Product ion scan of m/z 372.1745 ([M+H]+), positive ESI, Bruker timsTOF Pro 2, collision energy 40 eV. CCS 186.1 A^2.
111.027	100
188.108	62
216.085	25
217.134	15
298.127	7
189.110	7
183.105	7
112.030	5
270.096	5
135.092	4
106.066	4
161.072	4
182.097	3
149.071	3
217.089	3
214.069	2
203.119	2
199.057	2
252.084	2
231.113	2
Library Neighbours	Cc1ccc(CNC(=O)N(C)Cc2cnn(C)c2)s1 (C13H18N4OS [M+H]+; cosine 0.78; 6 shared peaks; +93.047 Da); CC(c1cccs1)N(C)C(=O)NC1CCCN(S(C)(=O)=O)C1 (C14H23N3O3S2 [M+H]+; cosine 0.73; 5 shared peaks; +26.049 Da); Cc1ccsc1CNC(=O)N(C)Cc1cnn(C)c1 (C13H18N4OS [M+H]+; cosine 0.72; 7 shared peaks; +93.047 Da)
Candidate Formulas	C20H25N3O2S (+1.3 ppm), C17H26FN3O3S (-1.8 ppm), C17H29ClF3NS (+2.9 ppm), C13H30N3O5PS (+7.7 ppm), C10H20F3N9O3 (+8.4 ppm); 71 CHNOPSFCl formulas within 10 ppm
Formula	C20H25N3O2S
Smiles	c1c(CNC(=O)N(C)Cc2sccc2C)cccc1NC(=O)C1CCC1
Name	N-{3-[({methyl[(3-methylthiophen-2-yl)methyl]carbamoyl}amino)methyl]phenyl}cyclobutanecarboxamide
